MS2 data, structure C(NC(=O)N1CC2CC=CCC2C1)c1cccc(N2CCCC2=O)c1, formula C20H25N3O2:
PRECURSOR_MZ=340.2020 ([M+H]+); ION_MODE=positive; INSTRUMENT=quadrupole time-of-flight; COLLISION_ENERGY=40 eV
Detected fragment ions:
77.0391 [27] <C6H5+>; 79.0547 [185] <C6H7+>; 91.0548 [57] <C7H7+>; 93.0708 [83] <C7H9+>; 95.0863 [177] <C7H11+>; 105.0706 [46] <C8H9+>; 107.0862 [163] <C8H11+>; 118.0660 [26] <C8H8N+>; 121.0655 [20] <C8H9O+>; 122.0969 [39] <C8H12N+>; 124.1129 [999] <C8H14N+>; 146.0971 [110] <C10H12N+>; 150.0923 [83] <C9H12NO+>; 174.0921 [576] <C11H12NO+>
